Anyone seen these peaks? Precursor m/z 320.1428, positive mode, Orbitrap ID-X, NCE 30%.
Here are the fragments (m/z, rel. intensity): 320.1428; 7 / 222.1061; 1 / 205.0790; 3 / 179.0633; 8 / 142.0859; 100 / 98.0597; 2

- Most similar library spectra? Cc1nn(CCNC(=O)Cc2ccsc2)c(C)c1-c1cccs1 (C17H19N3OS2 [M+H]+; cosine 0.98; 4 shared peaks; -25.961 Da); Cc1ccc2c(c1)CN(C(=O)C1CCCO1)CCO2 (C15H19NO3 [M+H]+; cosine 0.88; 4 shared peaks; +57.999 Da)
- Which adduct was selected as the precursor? [M+H]+
- Which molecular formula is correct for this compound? C16H21N3O2S
- Compound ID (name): N-{2-[3,5-dimethyl-4-(thiophen-2-yl)-1H-pyrazol-1-yl]ethyl}oxolane-3-carboxamide
- Report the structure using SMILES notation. Cc1nn(CCNC(=O)C2CCOC2)c(C)c1-c1cccs1
